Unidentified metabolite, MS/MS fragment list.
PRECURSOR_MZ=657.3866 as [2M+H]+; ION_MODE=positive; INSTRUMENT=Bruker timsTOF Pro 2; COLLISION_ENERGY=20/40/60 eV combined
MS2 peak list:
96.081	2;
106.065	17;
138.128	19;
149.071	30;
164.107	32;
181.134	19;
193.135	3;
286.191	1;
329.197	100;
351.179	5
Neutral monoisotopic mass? 328.1899
Formula, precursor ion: C36H49N8O4+
Which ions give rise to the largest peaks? 329.197 C18H25N4O2+, 181.134 C10H17N2O+, 164.107 C10H14NO+, 149.071 C8H9N2O+, 138.128 C9H16N+
Give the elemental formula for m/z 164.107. C10H14NO+
Which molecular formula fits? C18H24N4O2
Unsaturation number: 9
Which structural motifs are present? amide, urea, benzene ring
What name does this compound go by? N-{[4-(carbamoylamino)phenyl]methyl}-2,5-dimethyl-1-(propan-2-yl)-1H-pyrrole-3-carboxamide
Deduced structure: Cc1cc(C(=O)NCc2ccc(NC(N)=O)cc2)c(C)n1C(C)C
